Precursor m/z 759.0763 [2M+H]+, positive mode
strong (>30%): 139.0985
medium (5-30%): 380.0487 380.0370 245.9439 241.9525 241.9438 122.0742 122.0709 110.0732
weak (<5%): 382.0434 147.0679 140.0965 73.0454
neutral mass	379.0328
formula	C15H14ClN5OS2
fragments	139.0985 C6H11N4+, 122.0709 C6H8N3+
name	2-[2-(5-chlorothiophen-2-yl)-1,3-thiazol-4-yl]-N-[(4-cyclopropyl-4H-1,2,4-triazol-3-yl)methyl]acetamide
smiles	O=C(Cc1csc(-c2ccc(Cl)s2)n1)NCc1nncn1C1CC1
instrument	Bruker timsTOF Pro 2
collision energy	60 eV
ccs	250.9
